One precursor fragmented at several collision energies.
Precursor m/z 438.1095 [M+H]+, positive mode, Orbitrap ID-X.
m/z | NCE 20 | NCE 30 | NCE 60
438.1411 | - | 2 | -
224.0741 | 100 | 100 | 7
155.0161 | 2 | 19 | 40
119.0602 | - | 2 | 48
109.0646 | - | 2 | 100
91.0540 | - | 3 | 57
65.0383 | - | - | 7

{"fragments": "224.0741 C11H14NO2S+; 155.0161 C7H7O2S+; 119.0602 C7H7N2+; 91.0540 C7H7+", "formula": "C20H18F3N3O3S", "smiles": "Cc1cccc(S(=O)(=O)N2CCCC2c2nc(-c3cccc(C(F)(F)F)c3)no2)c1", "name": "5-[1-(3-METHYLBENZENESULFONYL)PYRROLIDIN-2-YL]-3-[3-(TRIFLUOROMETHYL)PHENYL]-1,2,4-OXADIAZOLE"}
